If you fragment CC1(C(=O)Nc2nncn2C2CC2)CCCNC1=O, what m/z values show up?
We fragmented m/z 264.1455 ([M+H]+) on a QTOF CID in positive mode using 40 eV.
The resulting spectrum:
                m/z  relative abundance
             69.071                   6
             84.082                  40
             86.061                   6
            112.076                   9
            114.092                  11
            125.083                  21
            151.062                 100
